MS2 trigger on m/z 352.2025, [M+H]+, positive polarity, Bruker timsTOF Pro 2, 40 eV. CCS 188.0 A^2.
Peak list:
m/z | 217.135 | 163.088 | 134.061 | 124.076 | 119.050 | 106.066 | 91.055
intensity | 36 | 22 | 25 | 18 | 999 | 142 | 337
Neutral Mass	351.1947
Formula	C21H25N3O2
Groups	amide, benzene ring, pyridine, piperidine
Smiles	CCc1ccnc(C(=O)N2CCC(NC(=O)c3ccccc3C)CC2)c1
Name	N-[1-(4-ethylpyridine-2-carbonyl)piperidin-4-yl]-2-methylbenzamide
